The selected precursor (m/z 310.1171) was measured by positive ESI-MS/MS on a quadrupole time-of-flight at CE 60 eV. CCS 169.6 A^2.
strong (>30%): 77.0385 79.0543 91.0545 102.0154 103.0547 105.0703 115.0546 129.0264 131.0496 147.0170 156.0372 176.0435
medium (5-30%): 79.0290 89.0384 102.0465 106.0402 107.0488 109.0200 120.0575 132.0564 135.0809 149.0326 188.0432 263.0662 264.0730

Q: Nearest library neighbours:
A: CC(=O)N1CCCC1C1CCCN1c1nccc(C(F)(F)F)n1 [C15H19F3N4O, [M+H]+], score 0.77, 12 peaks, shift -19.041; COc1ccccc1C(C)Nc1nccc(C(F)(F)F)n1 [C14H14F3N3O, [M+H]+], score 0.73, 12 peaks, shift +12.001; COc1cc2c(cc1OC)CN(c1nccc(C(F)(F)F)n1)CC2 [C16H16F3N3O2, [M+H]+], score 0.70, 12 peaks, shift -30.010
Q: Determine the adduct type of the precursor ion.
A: [M+H]+
Q: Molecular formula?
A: C15H14F3N3O
Q: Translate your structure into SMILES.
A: c1cc(OC)cc2c1CCN(c1nccc(C(F)(F)F)n1)C2
